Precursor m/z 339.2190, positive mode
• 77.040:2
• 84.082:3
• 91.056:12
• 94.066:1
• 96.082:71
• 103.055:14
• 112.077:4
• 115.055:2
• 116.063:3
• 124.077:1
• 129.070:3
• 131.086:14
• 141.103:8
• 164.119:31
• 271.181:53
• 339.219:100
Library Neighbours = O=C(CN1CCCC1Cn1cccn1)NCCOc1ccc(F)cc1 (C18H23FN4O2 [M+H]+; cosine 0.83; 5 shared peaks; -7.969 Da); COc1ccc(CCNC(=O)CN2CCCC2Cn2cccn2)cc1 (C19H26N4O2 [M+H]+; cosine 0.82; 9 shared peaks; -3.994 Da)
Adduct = [M+H]+
Formula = C20H26N4O
Precursor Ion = C20H27N4O+
Rdbe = 10
Smiles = O=C(CN1CCCC1Cn1cccn1)NCC1(c2ccccc2)CC1
Instrument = Bruker timsTOF Pro 2
Collision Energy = stepped 20/40/60 eV
Ccs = 181.8
